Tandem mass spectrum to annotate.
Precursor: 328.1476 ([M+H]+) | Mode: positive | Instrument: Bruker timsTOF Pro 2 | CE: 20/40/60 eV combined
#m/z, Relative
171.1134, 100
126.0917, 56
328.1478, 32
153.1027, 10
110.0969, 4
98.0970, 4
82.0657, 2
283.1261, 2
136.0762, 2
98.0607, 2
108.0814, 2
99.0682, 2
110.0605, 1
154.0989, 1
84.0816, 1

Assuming [M+H]+, subtracting the adduct gives 328.1476 - 1.0073 = 327.1403 Da for the neutral.
The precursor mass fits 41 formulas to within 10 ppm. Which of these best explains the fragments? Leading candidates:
C10H17N9O4 -0.1 ppm, 98%
C15H19F2N3O3 +2.7 ppm, 99%
C14H21N3O6 -8.3 ppm, 98%
Final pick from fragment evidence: C15H19F2N3O3, at +2.7 ppm, RDBE 7.
Taking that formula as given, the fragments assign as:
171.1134 C8H15N2O2+, loss of C7H5F2NO
153.1027 C8H13N2O+, loss of C7H7F2NO2
126.0917 C7H12NO+, loss of C8H8F2N2O2
110.0969 C7H12N+, loss of C8H8F2N2O3
98.0970 C6H12N+, loss of C9H8F2N2O3
Record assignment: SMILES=CC(C(=O)Nc1cc(F)ccc1F)N1CCCC(O)(C(N)=O)C1; formula=C15H19F2N3O3
